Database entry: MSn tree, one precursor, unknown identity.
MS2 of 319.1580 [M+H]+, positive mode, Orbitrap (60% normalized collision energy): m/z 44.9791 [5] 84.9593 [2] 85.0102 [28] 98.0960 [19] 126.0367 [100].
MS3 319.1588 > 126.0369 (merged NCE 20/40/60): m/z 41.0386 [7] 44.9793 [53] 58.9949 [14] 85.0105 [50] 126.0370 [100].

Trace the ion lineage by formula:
C16H23N4OS+ -(C10H15N3O)-> C6H8NS+
1. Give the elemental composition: C16H22N4OS
2. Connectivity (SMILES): Cc1nc(C)c(CN2CCC(COc3cnccn3)CC2)s1
